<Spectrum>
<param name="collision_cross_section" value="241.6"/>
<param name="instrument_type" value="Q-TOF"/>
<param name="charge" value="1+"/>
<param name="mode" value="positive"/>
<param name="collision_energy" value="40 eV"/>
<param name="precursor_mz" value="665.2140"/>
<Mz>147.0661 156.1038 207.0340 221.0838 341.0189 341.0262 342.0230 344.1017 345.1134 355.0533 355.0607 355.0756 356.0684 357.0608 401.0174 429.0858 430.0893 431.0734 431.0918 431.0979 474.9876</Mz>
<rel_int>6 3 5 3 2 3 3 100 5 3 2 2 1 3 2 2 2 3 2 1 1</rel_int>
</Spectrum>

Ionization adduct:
[2M+Na]+
What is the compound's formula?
C15H16FN3O4
Molecular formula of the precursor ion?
C30H32F2N6NaO8+
Note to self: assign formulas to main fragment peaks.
344.1017 C15H16FN3NaO4+
